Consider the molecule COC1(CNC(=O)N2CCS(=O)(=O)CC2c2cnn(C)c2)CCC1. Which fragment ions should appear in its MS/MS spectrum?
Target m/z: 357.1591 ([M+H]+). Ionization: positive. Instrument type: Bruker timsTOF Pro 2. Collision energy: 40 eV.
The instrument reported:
(83.061, 16.1) C4H7N2+
(84.081, 24.6) C5H10N+
(108.069, 40.1) C6H8N2+
(109.076, 100.0) C6H9N2+
(134.028, 75.1) C4H8NO2S+
(171.023, 7.8)
(216.081, 28.6) C8H14N3O2S+
(242.060, 13.1) C9H12N3O3S+
